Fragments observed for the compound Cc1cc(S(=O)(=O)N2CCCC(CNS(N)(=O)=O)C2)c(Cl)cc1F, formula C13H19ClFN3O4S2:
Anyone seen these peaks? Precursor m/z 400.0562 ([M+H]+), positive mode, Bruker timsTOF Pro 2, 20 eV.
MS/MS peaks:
143.0067 2,
159.0011 3,
159.0592 3,
171.0124 2,
175.0544 10,
206.9681 100,
302.0419 5,
319.0685 39,
321.0842 6,
347.0094 3,
365.0190 3,
383.0304 55,
400.0577 5
CCS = 190.1
